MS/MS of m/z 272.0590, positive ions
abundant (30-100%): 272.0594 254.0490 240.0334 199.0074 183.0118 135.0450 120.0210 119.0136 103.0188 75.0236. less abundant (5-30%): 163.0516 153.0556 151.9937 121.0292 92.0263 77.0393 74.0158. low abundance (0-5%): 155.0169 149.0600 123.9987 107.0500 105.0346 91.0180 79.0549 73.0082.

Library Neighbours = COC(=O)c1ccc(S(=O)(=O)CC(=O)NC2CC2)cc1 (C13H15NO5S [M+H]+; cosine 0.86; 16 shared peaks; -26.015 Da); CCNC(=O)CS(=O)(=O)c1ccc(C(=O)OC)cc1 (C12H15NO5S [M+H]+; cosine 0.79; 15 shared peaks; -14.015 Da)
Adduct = [M+H]+
Formula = C11H13NO5S
Fragments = 254.0490 C11H12NO4S+; 240.0334 C10H10NO4S+; 199.0074 C8H7O4S+; 135.0450 C8H7O2+; 119.0136 C7H3O2+
Smiles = CNC(=O)CS(=O)(=O)c1ccc(C(=O)OC)cc1
Name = methyl 4-[(methylcarbamoyl)methanesulfonyl]benzoate
Instrument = Bruker timsTOF Pro 2
Collision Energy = stepped 20/40/60 eV
Ccs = 161.1
